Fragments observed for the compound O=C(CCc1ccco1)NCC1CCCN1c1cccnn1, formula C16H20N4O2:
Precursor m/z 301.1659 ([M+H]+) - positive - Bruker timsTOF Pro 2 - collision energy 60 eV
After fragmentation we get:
30-100%: 81.034 [C5H5O+] / 81.045 [C4H5N2+] / 108.056 [C5H6N3+] / 120.056 [C6H6N3+] / 134.072 [C7H8N3+] / 162.103 [C9H12N3+] | 5-30%: 79.029 [C4H3N2+] / 93.045 [C5H5N2+] / 94.052 / 96.056 [C4H6N3+] / 107.061 [C6H7N2+] / 133.064 | 0-5%: 67.054 [C5H7+] / 80.037 [C4H4N2+] / 80.049 [C5H6N+] / 82.065 [C5H8N+] / 106.053 [C6H6N2+] / 117.046 [C7H5N2+] / 132.056 [C7H6N3+] / 145.076 [C9H9N2+]
Ion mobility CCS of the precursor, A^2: 166.9
